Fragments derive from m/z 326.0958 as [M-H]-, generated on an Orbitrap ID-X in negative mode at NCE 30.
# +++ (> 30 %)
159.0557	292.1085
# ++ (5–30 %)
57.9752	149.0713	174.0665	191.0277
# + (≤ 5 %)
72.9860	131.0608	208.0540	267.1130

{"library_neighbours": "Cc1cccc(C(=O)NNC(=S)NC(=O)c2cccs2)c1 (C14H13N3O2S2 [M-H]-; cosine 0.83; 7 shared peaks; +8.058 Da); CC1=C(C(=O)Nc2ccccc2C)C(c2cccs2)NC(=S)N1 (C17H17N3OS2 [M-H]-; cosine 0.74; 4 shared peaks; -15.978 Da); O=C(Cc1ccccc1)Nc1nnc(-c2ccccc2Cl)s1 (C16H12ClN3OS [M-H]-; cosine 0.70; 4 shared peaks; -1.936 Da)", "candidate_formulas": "C18H18NO3P (+2.0 ppm), C17H17N3O2S (-3.3 ppm), C9H15F6N3O3 (+4.0 ppm); 30 CHNOPSFCl formulas within 5 ppm", "formula": "C17H17N3O2S", "precursor_ion": "C17H16N3O2S-", "fragments": "191.0277 C9H7N2OS-; 149.0713 C8H9N2O-; 57.9752 CNS-", "smiles": "Cc1cccc(C(=O)NC(=S)NNC(=O)Cc2ccccc2)c1"}
